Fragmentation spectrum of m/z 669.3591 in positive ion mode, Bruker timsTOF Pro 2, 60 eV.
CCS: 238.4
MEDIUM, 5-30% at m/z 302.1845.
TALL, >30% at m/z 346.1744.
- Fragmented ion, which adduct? [2M+Na]+
- Neutral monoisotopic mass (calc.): 323.1845
- Assigned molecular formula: C16H25N3O4
- Can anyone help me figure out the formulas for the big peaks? 346.1744 C16H25N3NaO4+, 302.1845 C15H25N3NaO2+
- Index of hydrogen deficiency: 6
- Molecular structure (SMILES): O=C(C1CCCOC1C(C)C)N1CCC(c2n[nH]c(=O)o2)CC1
